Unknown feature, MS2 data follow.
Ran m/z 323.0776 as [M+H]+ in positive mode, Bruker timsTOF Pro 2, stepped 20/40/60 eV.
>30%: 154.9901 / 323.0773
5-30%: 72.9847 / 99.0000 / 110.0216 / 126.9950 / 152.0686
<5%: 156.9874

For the [M+H]+ case the neutral comes to 323.0776 - 1.0073 = 322.0703 Da.
83 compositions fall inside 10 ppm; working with C13H14ClF3N2O2 (+2.3 ppm; RDBE 6).
Fragment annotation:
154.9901 C7H4ClO2+, loss of C6H11F3N2
152.0686 C6H9F3N+, loss of C7H6ClNO2
126.9950 C6H4ClO+, loss of C7H11F3N2O
110.0216 C3H3F3N+, loss of C10H12ClNO2
The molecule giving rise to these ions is FC(F)(F)CN1CCC(NC(=O)c2cc(O)ccc2Cl)C1 (C13H14ClF3N2O2).
